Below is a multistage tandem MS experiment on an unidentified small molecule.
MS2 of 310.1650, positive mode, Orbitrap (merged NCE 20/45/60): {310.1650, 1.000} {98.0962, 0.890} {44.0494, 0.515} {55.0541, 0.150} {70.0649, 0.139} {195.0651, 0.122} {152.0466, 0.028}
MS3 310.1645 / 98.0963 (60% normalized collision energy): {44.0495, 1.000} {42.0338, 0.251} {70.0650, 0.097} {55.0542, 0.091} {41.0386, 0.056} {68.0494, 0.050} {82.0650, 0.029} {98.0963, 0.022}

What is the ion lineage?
C16H24NO5+, minus C10H12O5 gives C6H12N+
Which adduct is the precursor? [M+H]+
Which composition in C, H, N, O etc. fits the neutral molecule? C16H23NO5
What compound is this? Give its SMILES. COc1cc(C(=O)OC2CCN(C)CC2)cc(OC)c1OC
